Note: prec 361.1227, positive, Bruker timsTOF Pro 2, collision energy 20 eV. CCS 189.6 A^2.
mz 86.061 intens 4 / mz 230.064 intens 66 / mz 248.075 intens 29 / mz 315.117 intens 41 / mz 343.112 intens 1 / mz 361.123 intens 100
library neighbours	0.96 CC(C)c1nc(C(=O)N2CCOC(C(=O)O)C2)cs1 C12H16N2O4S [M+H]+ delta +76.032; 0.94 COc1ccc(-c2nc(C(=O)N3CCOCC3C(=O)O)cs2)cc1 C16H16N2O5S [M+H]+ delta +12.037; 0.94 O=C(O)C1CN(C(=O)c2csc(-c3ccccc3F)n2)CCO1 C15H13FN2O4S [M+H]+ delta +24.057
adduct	[M+H]+
neutral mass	360.1144
candidate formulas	C11H26ClN4O3PS (+0.7 ppm), C18H20N2O4S (+2.9 ppm), C10H24N4O6S2 (+4.7 ppm), C23H20O2S (-8.3 ppm), C10H18F6N2O5 (+9.5 ppm); 106 CHNOPSFCl formulas within 10 ppm
formula	C18H20N2O4S
fragments	315.117 C17H19N2O2S+, 230.064 C13H12NOS+, 86.061 C4H8NO+
groups	carboxylic acid; amide; benzene ring; morpholine; thiazole
smiles	CC(C)c1ccc(-c2nc(C(=O)N3CCOCC3C(=O)O)cs2)cc1
